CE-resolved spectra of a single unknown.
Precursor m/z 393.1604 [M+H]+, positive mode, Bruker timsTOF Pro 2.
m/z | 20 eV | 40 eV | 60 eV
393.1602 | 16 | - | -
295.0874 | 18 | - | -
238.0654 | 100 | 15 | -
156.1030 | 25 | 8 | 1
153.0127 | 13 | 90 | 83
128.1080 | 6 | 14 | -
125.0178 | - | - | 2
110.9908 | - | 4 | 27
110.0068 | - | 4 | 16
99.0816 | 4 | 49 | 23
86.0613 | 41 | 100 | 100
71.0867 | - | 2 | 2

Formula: C18H24N4O4S
Smiles: CC(C)(C)CC(=O)NCC(=O)N1CCOCC1c1nnc(-c2cccs2)o1
Name: 3,3-dimethyl-N-(2-oxo-2-{3-[5-(thiophen-2-yl)-1,3,4-oxadiazol-2-yl]morpholin-4-yl}ethyl)butanamide
